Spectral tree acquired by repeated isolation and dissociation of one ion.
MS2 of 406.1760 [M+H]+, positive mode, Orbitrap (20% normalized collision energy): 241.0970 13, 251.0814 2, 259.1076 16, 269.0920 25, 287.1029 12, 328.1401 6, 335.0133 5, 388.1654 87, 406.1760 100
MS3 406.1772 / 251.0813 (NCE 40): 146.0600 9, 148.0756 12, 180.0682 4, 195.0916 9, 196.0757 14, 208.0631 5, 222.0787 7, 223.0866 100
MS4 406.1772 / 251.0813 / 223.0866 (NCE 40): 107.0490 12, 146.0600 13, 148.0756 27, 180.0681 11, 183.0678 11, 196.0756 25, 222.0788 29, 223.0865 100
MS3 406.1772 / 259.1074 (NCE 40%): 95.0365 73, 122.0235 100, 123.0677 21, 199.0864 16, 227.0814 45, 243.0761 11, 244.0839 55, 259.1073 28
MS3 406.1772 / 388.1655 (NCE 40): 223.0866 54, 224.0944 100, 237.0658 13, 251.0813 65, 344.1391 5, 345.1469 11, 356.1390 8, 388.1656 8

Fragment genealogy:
C23H24N3O4+, minus C8H13NO2 gives C15H11N2O2+, minus CO gives C14H11N2O+
C23H24N3O4+, minus H2O gives C23H22N3O3+
Elemental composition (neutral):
C23H23N3O4
Compound:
N,N'-bis(2-methoxy-5-methylphenyl)pyridine-2,5-dicarboxamide
Output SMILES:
COc1ccc(C)cc1NC(=O)c1ccc(C(=O)Nc2cc(C)ccc2OC)nc1
